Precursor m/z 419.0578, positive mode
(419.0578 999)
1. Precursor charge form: [M+H-H2O]+
2. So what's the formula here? C19H13BClF3N2O4
3. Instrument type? Orbitrap ID-X
4. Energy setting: NCE 20%
